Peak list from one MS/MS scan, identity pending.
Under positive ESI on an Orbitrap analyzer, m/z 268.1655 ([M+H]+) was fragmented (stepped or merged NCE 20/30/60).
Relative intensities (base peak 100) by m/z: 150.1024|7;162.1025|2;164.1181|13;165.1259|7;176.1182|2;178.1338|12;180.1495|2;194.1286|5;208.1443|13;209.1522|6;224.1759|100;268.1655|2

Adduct [M+H]+ -> M = 268.1655 - 1.0073 = 267.1582 Da
Of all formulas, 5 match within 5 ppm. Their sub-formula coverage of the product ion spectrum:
C13H21N3O3 -0.3 ppm, 100%
C11H23F2N3S +0.6 ppm, 0%
C8H22ClN7O +2.9 ppm, 11%
C7H22N7O2P +3.6 ppm, 37%
C10H22FN3O4 -4.5 ppm, 0%
The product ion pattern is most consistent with C13H21N3O3 (mass error -0.3 ppm, RDBE 5).
Sub-formulas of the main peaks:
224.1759 C12H22N3O+, loss of carbon dioxide (CO2)
208.1443 C11H18N3O+, loss of C2H4O2
178.1338 C10H16N3+, loss of C3H6O3
165.1259 C9H15N3+, loss of C4H7O3
164.1181 C9H14N3+, loss of C4H8O3
Substructure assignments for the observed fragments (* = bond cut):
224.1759 *c1nc(N(CC)CCO)cc(C(C)(C)C)n1
178.1338 *c1nc(N(*)CC)cc(C(C)(C)C)n1
Formula C13H21N3O3 - structure CCN(CCO)c1cc(C(C)(C)C)nc(C(=O)O)n1.
